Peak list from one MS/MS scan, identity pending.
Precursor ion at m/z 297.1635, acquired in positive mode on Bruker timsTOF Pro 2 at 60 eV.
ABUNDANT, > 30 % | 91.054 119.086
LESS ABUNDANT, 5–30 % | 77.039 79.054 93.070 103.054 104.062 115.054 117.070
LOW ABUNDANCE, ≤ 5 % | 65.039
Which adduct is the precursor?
[M+H]+
How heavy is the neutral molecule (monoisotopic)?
296.1558
Going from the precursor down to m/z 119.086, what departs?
C6H14N2O2S
Anyone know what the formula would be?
C15H24N2O2S
Rings/DBs:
5
Name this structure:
N-{1-[(2,3-dimethylphenyl)methyl]piperidin-4-yl}methanesulfonamide
Q: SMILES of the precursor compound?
C1CN(Cc2cccc(C)c2C)CCC1NS(C)(=O)=O
